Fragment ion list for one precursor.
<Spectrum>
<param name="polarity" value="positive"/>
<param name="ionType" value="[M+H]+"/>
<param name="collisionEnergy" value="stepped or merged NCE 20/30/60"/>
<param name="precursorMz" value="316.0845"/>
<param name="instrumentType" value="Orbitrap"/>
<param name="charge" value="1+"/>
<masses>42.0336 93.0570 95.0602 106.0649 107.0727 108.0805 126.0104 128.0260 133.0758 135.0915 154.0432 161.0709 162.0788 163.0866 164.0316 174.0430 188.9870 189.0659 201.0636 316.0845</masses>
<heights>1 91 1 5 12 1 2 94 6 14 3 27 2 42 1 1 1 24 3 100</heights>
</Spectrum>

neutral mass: 315.0775
precursor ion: C16H15ClN3O2+
fragments: 189.0659 C10H9N2O2+, 163.0866 C9H11N2O+, 161.0709 C9H9N2O+, 135.0915 C8H11N2+, 133.0758 C8H9N2+, 128.0260 C6H7ClN+, 107.0727 C7H9N+, 93.0570 C6H7N+
formula: C16H14ClN3O2
rdbe: 11
groups: lactam; urea; benzene ring; aryl chloride
smiles: CN1C(=O)Cc2cc(NC(=O)Nc3cccc(Cl)c3)ccc21
